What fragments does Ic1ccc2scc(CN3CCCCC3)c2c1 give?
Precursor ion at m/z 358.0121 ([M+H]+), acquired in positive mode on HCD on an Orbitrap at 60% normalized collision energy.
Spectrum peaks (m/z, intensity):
peaks = {
    272.923: (72, "C9H6IS+"),
    146.018: (100, "C9H6S+"),
    102.046: 5,
    84.081: (2, "C5H10N+")
}
